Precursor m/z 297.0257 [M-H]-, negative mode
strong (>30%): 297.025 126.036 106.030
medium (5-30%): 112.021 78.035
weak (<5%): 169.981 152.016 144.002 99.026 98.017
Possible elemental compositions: C13H9ClF2N2O2 (+3.1 ppm), C12H9F2N2O3P (+3.7 ppm), C10H7FN4O6 (-6.7 ppm), C8H12ClFN4O3S (+9.1 ppm); 67 CHNOPSFCl formulas within 10 ppm
Give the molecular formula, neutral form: C13H9ClF2N2O2
What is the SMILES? O=C(Cn1cc(F)ccc1=O)Nc1ccc(F)cc1Cl
MS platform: Bruker timsTOF Pro 2
Which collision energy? 20/40/60 eV combined
Collision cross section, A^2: 160.3
